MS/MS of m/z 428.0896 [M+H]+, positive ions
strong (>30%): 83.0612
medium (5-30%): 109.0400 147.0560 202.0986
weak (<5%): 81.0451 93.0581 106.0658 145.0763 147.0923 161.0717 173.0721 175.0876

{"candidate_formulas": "C21H15F6NS (-1.4 ppm), C16H21F3NO5PS (-1.6 ppm), C12H21N5O8S2 (-1.9 ppm), C18H16F3N3O4S (+2.3 ppm); 256 CHNOPSFCl formulas within 10 ppm", "formula": "C18H16F3N3O4S", "fragments": "109.0400 C5H5N2O+; 83.0612 C4H7N2+", "smiles": "C(F)(F)(F)Oc1ccc(S(=O)(=O)Nc2c(C)n(C)n(-c3ccccc3)c2=O)cc1", "instrument": "Bruker timsTOF Pro 2", "collision_energy": "60 eV", "ccs": "190.0"}
